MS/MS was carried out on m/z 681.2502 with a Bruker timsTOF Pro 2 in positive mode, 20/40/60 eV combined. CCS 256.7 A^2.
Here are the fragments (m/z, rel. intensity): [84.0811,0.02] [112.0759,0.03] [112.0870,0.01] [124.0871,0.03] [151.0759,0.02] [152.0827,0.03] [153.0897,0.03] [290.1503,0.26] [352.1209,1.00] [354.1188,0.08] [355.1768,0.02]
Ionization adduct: [2M+Na]+
Mass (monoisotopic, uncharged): 329.1310
Which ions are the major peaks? 352.1209 C16H19N5NaOS+; 112.0759 C6H10NO+
So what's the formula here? C16H19N5OS
What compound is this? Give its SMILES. C=CCn1c(SCN2CCCCC2=O)nnc1-c1cccnc1
